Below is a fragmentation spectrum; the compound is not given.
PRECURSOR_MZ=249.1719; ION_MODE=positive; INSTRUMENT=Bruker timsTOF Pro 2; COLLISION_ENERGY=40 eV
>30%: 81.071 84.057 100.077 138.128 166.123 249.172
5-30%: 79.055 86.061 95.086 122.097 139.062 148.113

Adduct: [M+H]+
Formula: C13H20N4O
Smiles: Cn1nncc1C(=O)N1CCCC1C1CCCC1
Name: 5-(2-cyclopentylpyrrolidine-1-carbonyl)-1-methyl-1H-1,2,3-triazole
